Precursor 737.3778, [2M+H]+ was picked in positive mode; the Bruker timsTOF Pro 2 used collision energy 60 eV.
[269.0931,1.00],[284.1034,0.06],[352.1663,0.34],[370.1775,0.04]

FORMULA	C20H24N4O3
FRAGMENTS	352.1663 C20H22N3O3+; 284.1034 C15H14N3O3+; 269.0931 C15H13N2O3+
SMILES	Cc1ccc(NC(=O)c2cc(C(N)=O)cn2C)cc1C(=O)N1CCCCC1
